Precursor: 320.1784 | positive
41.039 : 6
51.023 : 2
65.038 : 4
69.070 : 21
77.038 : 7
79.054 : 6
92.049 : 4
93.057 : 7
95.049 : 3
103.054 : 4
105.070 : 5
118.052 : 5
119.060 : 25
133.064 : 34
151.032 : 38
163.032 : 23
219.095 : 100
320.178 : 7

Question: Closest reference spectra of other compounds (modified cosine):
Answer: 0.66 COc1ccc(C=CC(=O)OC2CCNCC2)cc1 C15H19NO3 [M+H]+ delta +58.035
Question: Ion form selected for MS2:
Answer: [M+H]+
Question: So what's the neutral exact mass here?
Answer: 319.1718
Question: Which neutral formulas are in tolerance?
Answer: C15H27FNO3P (-0.4 ppm), C16H27ClFNO2 (-1.0 ppm), C17H25N3OS (-2.2 ppm), C11H24F3N3O4 (-2.4 ppm); 12 CHNOPSFCl formulas within 5 ppm
Question: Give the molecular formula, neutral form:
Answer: C17H25N3OS
Question: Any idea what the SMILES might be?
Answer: S=C(NC(=O)CCCC)Nc1ccccc1N1CCCCC1
Question: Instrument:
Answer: Orbitrap ID-X, MSn scans merged into one pseudo-MS2
Question: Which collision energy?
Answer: NCE 20/30/40/60 merged
